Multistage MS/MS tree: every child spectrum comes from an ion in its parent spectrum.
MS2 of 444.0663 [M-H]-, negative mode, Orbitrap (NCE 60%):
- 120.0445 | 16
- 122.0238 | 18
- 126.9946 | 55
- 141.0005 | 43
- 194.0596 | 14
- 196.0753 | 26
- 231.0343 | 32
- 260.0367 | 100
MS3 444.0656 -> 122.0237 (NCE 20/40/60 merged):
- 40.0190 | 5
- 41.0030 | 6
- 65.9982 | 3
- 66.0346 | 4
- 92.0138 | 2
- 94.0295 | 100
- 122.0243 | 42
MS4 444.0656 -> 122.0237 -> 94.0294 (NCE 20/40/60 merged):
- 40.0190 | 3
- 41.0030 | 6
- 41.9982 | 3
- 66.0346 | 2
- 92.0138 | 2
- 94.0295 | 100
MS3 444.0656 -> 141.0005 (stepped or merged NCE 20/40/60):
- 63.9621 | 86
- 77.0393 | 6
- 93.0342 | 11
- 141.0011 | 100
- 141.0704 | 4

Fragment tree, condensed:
C22H19ClNO5S- -(C16H14ClNO3)-> C6H5O2S-
Empirical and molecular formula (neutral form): C22H20ClNO5S. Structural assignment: O=S(=O)(Nc1cccc(C2OCC(COc3ccc(Cl)cc3)O2)c1)c1ccccc1.
